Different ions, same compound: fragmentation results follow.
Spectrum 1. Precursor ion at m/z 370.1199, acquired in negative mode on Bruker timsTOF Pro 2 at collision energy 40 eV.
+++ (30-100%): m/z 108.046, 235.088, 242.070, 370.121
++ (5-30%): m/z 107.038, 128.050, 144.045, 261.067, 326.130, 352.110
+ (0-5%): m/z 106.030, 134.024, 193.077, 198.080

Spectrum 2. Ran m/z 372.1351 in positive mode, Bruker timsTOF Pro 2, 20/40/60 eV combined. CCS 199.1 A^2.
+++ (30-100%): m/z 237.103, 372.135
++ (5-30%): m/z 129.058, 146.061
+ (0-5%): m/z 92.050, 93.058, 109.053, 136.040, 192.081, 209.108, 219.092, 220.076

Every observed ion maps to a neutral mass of 371.1272 from 370.1199 as [M-H]-, 371.1278 from 372.1351 as [M+H]+.
What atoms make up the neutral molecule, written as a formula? C22H17N3O3. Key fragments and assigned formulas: from the [M-H]- precursor, 235.088 C15H11N2O-; 144.045 C9H6NO-; 128.050 C9H6N-; 108.046 C6H6NO-; 107.038 C6H5NO-. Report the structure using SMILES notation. Cc1ccc(C(=O)Nc2ccc(Oc3ccnc4ccccc34)cc2)c(=O)[nH]1.
